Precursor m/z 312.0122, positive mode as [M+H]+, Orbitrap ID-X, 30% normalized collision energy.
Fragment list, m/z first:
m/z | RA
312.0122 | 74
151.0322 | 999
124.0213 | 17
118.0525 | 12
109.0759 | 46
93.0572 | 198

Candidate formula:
C13H11Cl2N3S
What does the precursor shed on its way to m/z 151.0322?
C6H5Cl2N
What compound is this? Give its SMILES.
S=C(NCc1ccncc1)Nc1ccc(Cl)cc1Cl
